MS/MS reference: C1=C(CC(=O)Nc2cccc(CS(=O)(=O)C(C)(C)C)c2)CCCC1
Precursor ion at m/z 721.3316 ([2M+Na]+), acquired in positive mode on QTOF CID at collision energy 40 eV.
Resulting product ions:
> 30 % | 372.161
5–30 % | 188.108 252.137 316.098
